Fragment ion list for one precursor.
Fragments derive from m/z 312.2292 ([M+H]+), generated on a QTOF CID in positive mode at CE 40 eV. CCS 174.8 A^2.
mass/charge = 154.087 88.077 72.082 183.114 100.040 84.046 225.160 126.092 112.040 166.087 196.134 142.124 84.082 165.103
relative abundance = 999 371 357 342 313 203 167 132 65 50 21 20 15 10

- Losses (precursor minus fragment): C4H9NO (morpholine) to 225.160
- Predicted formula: C16H29N3O3
- Canonical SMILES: CC(C)N1CC(C(=O)NCC(C)(C)N2CCOCC2)CC1=O
